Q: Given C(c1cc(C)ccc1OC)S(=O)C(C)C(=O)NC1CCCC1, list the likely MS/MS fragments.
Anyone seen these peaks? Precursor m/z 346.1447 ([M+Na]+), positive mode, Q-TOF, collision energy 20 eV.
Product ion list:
106.063 5 C5H9NNa+
162.090 17 C8H13NNaO+
163.098 27 C8H14NNaO+
206.038 4 C9H11NaO2S+
207.046 26 C9H12NaO2S+
211.064 100 C8H14NNaO2S+
213.060 6
346.145 72 C17H25NNaO3S+
